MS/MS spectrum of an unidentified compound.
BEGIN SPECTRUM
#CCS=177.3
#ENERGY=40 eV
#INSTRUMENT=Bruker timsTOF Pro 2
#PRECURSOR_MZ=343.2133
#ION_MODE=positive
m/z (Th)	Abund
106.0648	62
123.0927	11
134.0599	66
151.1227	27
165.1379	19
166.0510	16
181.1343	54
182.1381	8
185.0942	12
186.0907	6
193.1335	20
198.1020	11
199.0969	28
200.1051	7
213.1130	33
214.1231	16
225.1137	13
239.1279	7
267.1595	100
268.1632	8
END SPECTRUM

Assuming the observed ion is [M+H]+, M is 343.2133 - 1.0073 = 342.2060 Da.
34 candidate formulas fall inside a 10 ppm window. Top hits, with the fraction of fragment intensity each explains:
C19H26N4O2 +1.3 ppm, 97%
C12H23FN10O +5.8 ppm, 82%
C14H24F2N8 -9.3 ppm, 81%
The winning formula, C19H26N4O2, shows a +1.3 ppm deviation and RDBE 9.
Annotated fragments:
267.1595 C16H19N4+, loss of C3H8O2
181.1343 C10H17N2O+, loss of C9H10N2O
151.1227 C9H15N2+, loss of C10H12N2O2
134.0599 C8H8NO+, loss of C11H19N3O
106.0648 C7H8N+, loss of C12H19N3O2
The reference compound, Cc1nn(C)c(C)c1C1OCCC1CNC(=O)c1cc[nH]c1C1CC1, has the formula C19H26N4O2.
